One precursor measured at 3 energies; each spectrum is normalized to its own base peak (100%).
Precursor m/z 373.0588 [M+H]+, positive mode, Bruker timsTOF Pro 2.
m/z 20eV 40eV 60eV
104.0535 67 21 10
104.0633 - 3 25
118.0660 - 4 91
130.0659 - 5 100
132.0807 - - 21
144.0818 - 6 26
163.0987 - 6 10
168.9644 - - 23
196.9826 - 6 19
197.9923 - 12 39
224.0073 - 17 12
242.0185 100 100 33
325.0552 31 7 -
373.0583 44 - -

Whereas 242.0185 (C10H13BrNO+) is the most intense fragment under gentle conditions, 130.0659 (C9H8N+) prevails under harsh ones.
What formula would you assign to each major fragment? 325.0552 C14H18BrN2O2+, 242.0185 C10H13BrNO+, 224.0073 C10H11BrN+, 197.9923 C8H9BrN+, 168.9644 C7H6Br+, 163.0987 C10H13NO+, 144.0818 C10H10N+, 132.0807 C9H10N+. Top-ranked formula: C15H21BrN2O2S. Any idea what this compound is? 2-amino-1-[2-(2-bromophenyl)morpholin-4-yl]-4-(methylsulfanyl)butan-1-one. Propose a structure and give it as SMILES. c1cccc(Br)c1C1CN(C(=O)C(N)CCSC)CCO1.
